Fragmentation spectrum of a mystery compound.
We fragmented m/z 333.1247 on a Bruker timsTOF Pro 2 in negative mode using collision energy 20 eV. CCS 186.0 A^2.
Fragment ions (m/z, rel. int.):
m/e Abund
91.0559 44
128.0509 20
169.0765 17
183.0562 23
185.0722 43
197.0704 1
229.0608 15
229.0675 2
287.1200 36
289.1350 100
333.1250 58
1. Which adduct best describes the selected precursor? [M-H]-
2. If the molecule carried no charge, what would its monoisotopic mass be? 334.1317
3. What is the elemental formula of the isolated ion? C20H17N2O3-
4. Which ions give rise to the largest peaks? 289.1350 C19H17N2O-, 287.1200 C19H15N2O-, 185.0722 C11H9N2O-, 183.0562 C11H7N2O-, 91.0559 C7H7-
5. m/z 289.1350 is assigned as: C19H17N2O-
6. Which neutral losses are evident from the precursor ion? CO2 (carbon dioxide) to 289.1350; CH2O2 (formic acid (or H2O + CO)) to 287.1200
7. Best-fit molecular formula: C20H18N2O3
8. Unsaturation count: 13
9. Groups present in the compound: carboxylic acid, amide, benzene ring, pyridine
10. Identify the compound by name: 2-[1-(isoquinolin-5-yl)-N-(2-phenylethyl)formamido]acetic acid
11. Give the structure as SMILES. O=C(O)CN(CCc1ccccc1)C(=O)c1cccc2cnccc12
